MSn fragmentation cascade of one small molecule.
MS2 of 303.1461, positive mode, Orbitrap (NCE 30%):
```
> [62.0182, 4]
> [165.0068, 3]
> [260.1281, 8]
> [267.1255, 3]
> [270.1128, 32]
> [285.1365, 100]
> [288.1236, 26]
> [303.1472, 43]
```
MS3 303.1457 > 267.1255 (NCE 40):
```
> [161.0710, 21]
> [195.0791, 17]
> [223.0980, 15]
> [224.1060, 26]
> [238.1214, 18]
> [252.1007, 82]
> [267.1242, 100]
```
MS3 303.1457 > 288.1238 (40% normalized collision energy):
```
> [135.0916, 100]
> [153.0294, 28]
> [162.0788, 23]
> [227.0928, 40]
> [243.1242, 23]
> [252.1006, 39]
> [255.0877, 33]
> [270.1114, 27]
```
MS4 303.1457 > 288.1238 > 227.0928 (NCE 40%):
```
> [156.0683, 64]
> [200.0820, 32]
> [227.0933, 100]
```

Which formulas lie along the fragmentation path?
C15H19N4O3+ -(H4O2)-> C15H15N4O+
C15H19N4O3+ -(CH3)-> C14H16N4O3+ -(C2H5O2)-> C12H11N4O+
{"adduct": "[M+H]+", "formula": "C15H18N4O3", "smiles": "Cc1c(NC(=O)c2c(C(=O)O)cnn2C)cccc1N(C)C"}
